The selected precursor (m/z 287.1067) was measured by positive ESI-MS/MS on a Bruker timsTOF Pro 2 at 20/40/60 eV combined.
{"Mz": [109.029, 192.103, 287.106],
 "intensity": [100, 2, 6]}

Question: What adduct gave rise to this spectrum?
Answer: [M+H]+
Question: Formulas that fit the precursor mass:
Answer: C12H18N2O4S (+2.4 ppm), C15H14F4O (+4.7 ppm), C10H15FN6OS (-6.2 ppm), C13H19O5P (+8.4 ppm), C11H21F2O2PS (+9.2 ppm); 40 CHNOPSFCl formulas within 10 ppm
Question: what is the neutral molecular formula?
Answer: C12H18N2O4S
Question: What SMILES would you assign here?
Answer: c1(C(=O)N2CCC(NS(C)(=O)=O)CC2)ccoc1C
